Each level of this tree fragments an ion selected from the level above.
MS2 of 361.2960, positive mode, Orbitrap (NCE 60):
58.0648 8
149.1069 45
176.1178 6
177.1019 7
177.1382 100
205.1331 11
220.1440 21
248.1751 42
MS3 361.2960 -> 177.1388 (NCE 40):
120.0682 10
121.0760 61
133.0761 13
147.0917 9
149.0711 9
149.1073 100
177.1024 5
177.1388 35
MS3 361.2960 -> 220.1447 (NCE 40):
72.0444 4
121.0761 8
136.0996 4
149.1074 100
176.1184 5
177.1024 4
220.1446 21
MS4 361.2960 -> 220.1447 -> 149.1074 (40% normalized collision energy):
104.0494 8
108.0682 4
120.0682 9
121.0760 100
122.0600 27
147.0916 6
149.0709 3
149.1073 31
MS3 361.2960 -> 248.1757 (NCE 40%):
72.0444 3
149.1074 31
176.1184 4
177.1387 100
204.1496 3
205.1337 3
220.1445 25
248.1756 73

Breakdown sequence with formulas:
C21H37N4O+ -(C10H20N2O)-> C11H17N2+
C21H37N4O+ -(C9H19N)-> C12H18N3O+ -(C3H5NO)-> C9H13N2+
C21H37N4O+ -(C7H15N)-> C14H22N3O+
Identify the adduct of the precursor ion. [M+H]+
Q: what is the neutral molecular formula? C21H36N4O
Assigned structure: CCN(CC)c1cc(CCC(=O)NCCN(C)C2CCCCC2)ccn1
